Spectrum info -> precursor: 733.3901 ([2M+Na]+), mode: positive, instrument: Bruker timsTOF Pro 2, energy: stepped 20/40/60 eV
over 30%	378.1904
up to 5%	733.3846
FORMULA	C19H25N5O2
